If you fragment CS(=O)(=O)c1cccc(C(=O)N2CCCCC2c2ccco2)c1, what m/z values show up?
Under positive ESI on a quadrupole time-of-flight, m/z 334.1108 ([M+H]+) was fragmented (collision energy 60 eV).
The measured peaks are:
strong (>30%): 77.0387 [C6H5+] 79.0543 [C6H7+] 81.0336 [C5H5O+] 91.0545 [C7H7+] 107.0499 [C7H7O+] 109.0110 [C6H5S+] 155.0166 [C7H7O2S+] 183.0131 [C8H7O3S+]
Collision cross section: 177.8
